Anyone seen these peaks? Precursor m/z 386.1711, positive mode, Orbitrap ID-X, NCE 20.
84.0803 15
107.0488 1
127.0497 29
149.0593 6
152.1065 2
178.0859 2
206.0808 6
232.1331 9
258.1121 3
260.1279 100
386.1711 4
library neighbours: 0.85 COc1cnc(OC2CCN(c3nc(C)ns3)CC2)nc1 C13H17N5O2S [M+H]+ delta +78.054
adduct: [M+H]+
neutral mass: 385.1638
formula: C20H23N3O5
smiles: COc1cnc(OC2CCN(C(=O)C3Oc4ccccc4OC3C)CC2)nc1
